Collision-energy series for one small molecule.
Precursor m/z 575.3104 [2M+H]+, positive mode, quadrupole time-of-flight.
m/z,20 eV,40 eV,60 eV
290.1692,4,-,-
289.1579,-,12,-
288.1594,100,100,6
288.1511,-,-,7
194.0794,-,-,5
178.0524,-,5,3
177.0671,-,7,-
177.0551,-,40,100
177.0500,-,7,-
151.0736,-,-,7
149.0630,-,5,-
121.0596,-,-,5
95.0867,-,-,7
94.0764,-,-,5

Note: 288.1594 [C17H22NO3+] is the top peak at low CE, replaced by 177.0551 [C10H9O3+] once the energy is high.
FRAGMENTS	288.1594 C17H22NO3+; 177.0551 C10H9O3+
FORMULA	C17H21NO3
SMILES	O=C(NCC1CC=CCC1)c1ccc2c(c1)OCCCO2
NAME	N-[(cyclohex-3-en-1-yl)methyl]-3,4-dihydro-2H-1,5-benzodioxepine-7-carboxamide
